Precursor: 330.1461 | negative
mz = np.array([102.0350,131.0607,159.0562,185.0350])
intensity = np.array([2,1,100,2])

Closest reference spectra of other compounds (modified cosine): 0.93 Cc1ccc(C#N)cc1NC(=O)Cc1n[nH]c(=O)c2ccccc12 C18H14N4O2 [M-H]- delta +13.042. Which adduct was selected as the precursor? [M-H]-. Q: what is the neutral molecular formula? C17H21N3O4. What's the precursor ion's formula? C17H20N3O4-. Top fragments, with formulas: 159.0562 C9H7N2O-. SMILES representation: COC(=O)C(CC(C)C)NC(=O)Cc1n[nH]c(=O)c2ccccc12. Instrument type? Bruker timsTOF Pro 2. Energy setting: 40 eV. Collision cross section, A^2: 181.6.
